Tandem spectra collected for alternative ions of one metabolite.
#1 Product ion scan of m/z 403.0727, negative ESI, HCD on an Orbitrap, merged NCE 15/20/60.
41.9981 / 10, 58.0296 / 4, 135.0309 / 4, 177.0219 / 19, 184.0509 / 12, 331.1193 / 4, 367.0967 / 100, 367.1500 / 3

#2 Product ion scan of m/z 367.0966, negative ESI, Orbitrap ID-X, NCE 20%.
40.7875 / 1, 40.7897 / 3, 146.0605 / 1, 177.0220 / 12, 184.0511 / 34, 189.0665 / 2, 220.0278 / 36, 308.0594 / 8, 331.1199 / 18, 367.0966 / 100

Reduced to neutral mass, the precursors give 368.1033 from 403.0727 as [M+Cl]-, 368.1039 from 367.0966 as [M-H]-.
Write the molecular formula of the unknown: C19H17ClN4O2. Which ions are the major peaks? from the [M+Cl]- precursor, 367.0967 C19H16ClN4O2-; 331.1193 C19H15N4O2-; 184.0509 C10H6N3O-; 177.0219 C9H6ClN2-; 41.9981 CNO-. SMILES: NC(=O)CC(NC(=O)c1cn[nH]c1-c1ccccc1Cl)c1ccccc1.
